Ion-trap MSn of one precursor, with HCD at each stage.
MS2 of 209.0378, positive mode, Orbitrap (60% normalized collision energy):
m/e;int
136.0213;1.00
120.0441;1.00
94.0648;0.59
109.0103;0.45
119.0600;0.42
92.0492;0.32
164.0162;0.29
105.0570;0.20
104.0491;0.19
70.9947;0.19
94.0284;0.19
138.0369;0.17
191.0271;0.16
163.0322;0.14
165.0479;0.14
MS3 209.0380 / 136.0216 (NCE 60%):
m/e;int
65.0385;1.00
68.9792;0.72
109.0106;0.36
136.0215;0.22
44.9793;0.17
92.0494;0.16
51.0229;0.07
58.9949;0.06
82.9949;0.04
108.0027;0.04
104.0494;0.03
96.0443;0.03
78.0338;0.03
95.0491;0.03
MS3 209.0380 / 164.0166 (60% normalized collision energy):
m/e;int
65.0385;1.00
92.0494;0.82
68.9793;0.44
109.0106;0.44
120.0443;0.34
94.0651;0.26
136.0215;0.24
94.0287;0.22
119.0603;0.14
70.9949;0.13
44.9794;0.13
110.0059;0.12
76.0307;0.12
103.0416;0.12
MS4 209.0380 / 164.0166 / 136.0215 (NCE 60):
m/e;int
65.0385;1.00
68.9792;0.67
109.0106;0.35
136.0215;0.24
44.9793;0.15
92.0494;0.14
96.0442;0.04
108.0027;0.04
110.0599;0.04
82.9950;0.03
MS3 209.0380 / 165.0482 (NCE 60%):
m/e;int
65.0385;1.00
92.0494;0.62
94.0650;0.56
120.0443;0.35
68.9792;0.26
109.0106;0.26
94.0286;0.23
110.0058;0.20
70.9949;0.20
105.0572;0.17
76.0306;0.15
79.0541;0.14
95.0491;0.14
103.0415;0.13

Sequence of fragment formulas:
C9H9N2O2S+, minus CH3NO gives C8H6NOS+, minus CO gives C7H6NS+
C9H9N2O2S+, minus CO2 gives C8H9N2S+
Question: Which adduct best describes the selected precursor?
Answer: [M+H]+
Question: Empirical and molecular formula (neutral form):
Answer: C9H8N2O2S
Question: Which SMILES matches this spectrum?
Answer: Cc1ncsc1-c1c[nH]cc1C(=O)O
